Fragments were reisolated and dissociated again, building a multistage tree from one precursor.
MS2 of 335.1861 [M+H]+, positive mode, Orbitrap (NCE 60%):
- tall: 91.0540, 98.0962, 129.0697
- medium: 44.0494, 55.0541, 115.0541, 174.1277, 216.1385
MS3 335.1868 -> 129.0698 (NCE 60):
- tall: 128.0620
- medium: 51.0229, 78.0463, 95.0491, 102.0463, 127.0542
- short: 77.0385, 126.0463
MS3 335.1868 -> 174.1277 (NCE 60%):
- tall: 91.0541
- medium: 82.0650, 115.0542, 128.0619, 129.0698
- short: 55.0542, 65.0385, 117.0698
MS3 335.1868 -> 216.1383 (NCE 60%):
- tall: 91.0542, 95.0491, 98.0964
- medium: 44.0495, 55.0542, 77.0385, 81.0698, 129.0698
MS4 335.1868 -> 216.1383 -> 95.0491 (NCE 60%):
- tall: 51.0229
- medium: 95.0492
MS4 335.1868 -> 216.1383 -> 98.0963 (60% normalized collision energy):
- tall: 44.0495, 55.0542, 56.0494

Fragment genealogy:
C20H23N4O+ -(C10H14N4O)-> C10H9+
C20H23N4O+ -(C8H7N3O)-> C12H16N+
C20H23N4O+ -(C6H5N3)-> C14H18NO+ -(C8H11N)-> C6H7O+
C20H23N4O+ -(C6H5N3)-> C14H18NO+ -(C8H6O)-> C6H12N+
{"formula": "C20H22N4O", "smiles": "O=C(Cn1nnc2ccccc21)N1CCCCCC1c1ccccc1"}
